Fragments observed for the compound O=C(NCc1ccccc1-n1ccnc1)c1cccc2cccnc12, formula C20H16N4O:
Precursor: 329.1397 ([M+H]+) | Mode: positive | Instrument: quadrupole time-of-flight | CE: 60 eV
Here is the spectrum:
[77.039,6], [101.040,15], [103.055,7], [128.050,100], [130.066,10], [156.045,30], [156.069,5], [157.076,5]
CCS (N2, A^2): 179.2
